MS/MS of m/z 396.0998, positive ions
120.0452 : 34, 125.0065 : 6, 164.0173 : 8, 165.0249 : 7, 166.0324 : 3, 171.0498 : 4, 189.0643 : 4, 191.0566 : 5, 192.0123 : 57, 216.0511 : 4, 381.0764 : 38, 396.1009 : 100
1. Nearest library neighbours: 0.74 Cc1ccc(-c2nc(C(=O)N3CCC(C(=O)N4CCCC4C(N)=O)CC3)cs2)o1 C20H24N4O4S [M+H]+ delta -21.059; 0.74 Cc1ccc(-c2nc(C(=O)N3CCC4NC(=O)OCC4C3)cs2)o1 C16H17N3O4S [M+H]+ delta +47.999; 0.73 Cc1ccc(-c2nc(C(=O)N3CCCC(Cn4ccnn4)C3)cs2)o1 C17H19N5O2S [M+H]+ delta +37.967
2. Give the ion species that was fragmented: [M+H]+
3. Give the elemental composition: C18H16F3N3O2S
4. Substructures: amide, aniline nitrogen, benzene ring, furan, thiazole, trifluoromethyl
5. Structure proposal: Cc1ccc(-c2nc(C(=O)Nc3ccc(N(C)C)cc3C(F)(F)F)cs2)o1
6. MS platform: Bruker timsTOF Pro 2
7. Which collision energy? stepped 20/40/60 eV
8. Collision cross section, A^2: 199.9
